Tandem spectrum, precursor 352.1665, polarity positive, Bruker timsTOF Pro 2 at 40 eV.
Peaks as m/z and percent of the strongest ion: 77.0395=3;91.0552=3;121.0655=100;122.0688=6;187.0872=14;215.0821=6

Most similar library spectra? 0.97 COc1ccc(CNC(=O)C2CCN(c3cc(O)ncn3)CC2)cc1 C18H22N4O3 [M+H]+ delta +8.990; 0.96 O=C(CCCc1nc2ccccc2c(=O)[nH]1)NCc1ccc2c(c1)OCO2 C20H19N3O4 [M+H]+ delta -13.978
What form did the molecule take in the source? [M+H]+
Which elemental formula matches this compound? C20H21N3O3
Fragmentation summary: 215.0821 C12H11N2O2+; 187.0872 C11H11N2O+; 121.0655 C8H9O+
Ring/double-bond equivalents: 12
SMILES: COc1ccc(CNC(=O)CCCc2nc3ccccc3c(=O)[nH]2)cc1
Name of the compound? N-[(4-methoxyphenyl)methyl]-4-(4-oxo-3,4-dihydroquinazolin-2-yl)butanamide
